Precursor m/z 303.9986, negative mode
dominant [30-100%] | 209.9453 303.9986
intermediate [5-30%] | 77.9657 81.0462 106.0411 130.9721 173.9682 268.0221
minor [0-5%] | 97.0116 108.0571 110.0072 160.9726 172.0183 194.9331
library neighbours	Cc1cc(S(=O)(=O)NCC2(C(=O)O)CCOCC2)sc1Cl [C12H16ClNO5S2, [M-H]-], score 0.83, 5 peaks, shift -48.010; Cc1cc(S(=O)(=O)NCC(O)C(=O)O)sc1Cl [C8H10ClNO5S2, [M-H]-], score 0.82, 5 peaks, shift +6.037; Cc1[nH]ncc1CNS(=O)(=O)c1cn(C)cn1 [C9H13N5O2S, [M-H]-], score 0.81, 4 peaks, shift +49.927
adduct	[M-H]-
formula	C10H12ClN3O2S2
fragments	209.9453 C5H5ClNO2S2-, 81.0462 C4H5N2-, 77.9657 NO2S-
smiles	Cc1cc(S(=O)(=O)NCc2c[nH]nc2C)sc1Cl
instrument	Bruker timsTOF Pro 2
collision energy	20/40/60 eV combined
ccs	166.2
